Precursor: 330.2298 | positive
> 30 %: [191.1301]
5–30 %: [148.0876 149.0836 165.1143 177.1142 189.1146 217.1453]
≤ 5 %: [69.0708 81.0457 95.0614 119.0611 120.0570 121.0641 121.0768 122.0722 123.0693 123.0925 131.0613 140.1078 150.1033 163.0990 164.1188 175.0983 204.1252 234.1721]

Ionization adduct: [M+H]+
Candidate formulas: C15H28FN5O2 (-0.5 ppm), C16H32N3O2P (-2.1 ppm), C18H27N5O (+2.9 ppm), C12H29F2N5O3 (-4.0 ppm); 10 CHNOPSFCl formulas within 10 ppm
Which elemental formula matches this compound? C18H27N5O
DBE: 8
Best-matching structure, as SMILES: O=C(C1CCCC1)N1CCN(c2nccc(N3CCCC3)n2)CC1
MS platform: Bruker timsTOF Pro 2
Energy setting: 60 eV
CCS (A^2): 186.6
